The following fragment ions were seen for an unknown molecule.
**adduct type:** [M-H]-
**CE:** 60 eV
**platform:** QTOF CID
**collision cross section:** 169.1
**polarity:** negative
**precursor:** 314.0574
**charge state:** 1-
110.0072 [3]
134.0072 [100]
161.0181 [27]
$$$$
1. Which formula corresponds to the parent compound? C13H12F3N3OS
2. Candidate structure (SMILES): CC(NC(=O)CC(F)(F)F)c1nc(-c2ccncc2)cs1
3. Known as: 3,3,3-trifluoro-N-{1-[4-(pyridin-4-yl)-1,3-thiazol-2-yl]ethyl}propanamide
